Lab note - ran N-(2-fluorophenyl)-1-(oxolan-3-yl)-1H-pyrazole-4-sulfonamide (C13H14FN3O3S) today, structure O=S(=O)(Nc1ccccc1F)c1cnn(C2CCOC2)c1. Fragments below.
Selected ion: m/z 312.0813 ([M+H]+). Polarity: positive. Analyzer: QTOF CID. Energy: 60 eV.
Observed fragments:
#1 81.0448: 12 [C4H5N2+]
#2 83.0276: 5
#3 91.0436: 10
#4 107.0610: 8
#5 109.0103: 16
#6 109.0461: 8 [C7H6F+]
#7 111.0480: 100
#8 138.0794: 29
#9 151.0790: 11
CCS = 167.0
